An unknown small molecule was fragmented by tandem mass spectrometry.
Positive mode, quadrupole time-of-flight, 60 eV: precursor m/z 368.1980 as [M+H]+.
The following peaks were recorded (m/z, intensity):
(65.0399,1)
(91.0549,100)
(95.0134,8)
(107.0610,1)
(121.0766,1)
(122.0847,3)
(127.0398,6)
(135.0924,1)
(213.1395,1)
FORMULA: C21H25N3O3
SMILES: COC(=O)C1(C(=O)N2CC(C)(C)C2c2nccn2Cc2ccccc2)CC1
NAME: methyl 1-[2-(1-benzyl-1H-imidazol-2-yl)-3,3-dimethylazetidine-1-carbonyl]cyclopropane-1-carboxylate
